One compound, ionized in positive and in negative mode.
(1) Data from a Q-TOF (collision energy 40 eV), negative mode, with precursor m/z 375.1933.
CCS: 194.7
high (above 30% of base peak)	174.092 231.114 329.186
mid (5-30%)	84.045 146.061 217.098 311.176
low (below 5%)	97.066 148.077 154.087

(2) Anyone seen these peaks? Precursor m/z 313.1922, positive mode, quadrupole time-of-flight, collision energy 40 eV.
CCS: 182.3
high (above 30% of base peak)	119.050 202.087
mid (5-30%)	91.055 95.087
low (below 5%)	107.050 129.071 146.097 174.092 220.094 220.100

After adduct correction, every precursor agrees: 330.1951 from 375.1933 as [M+HCOO]-; 330.1955 from 313.1922 as [M+H-H2O]+.
1. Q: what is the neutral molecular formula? C19H26N2O3
2. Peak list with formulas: from the [M+HCOO]- precursor, 329.186 C19H25N2O3-, 231.114 C13H15N2O2-, 217.098 C12H13N2O2-, 174.092 C11H12NO-, 146.061 C9H8NO-
3. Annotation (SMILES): O=C(NCC1(O)CCCCC1)c1cccc(CN2CCCC2=O)c1
